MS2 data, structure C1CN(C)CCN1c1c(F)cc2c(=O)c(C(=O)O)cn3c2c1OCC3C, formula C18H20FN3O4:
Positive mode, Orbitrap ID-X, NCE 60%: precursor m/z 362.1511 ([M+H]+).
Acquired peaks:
#mz  norm. int.  Ion
42.0336  0.14  C2H4N+
58.0648  0.48  C3H8N+
70.0647  0.23  C4H8N+
72.0804  0.11  C4H10N+
150.0345  0.08
171.0550  0.07
178.0296  0.14  C9H5FNO2+
179.0374  0.27  C9H6FNO2+
180.0453  0.06
188.0501  0.06  C11H7FNO+
192.0453  0.08  C10H7FNO2+
193.0405  0.14  C9H6FN2O2+
199.0498  0.10
204.0451  0.07  C11H7FNO2+
205.0404  0.37  C10H6FN2O2+
205.0768  0.19  C11H10FN2O+
219.0562  0.42  C11H8FN2O2+
221.0717  0.66  C11H10FN2O2+
247.0872  0.11
261.1028  1.00
